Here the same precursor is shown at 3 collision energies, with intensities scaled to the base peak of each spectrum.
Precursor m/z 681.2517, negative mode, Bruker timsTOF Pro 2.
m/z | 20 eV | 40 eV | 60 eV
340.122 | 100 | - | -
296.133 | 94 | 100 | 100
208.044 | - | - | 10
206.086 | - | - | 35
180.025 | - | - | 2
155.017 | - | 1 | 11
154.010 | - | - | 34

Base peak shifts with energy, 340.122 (C16H22NO5S-) first, then 296.133 (C15H22NO3S-) at the top of the ramp.
adduct	[2M-H]-
fragments	340.122 C16H22NO5S-; 296.133 C15H22NO3S-; 206.086 C8H16NO3S-; 155.017 C7H7O2S-; 154.010 C7H6O2S-
formula	C16H23NO5S
smiles	CCC(C)(C)OC1CN(S(=O)(=O)c2cccc(CC(=O)O)c2)C1
